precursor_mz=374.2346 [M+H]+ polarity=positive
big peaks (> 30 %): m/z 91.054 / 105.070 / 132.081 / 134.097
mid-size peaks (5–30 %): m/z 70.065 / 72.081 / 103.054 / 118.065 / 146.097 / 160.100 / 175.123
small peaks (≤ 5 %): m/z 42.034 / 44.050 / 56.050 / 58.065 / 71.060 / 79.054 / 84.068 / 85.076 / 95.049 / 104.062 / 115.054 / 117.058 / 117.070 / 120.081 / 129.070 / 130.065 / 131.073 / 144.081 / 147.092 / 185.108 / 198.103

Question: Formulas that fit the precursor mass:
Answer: C20H36FNS2 (0.0 ppm), C20H28FN5O (-1.2 ppm), C23H27N5 (+1.8 ppm), C19H32FNO5 (+2.3 ppm); 15 CHNOPSFCl formulas within 5 ppm
Question: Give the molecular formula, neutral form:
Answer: C23H27N5
Question: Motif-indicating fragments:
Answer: 91.054 = benzyl/tropylium
Question: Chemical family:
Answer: Pyrazoles
Question: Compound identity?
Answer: SANT-1
Question: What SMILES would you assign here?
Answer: C(=NN1CCN(Cc2ccccc2)CC1)c1c(C)nn(-c2ccccc2)c1C
Question: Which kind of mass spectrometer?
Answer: Orbitrap ID-X
Question: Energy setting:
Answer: NCE 60%
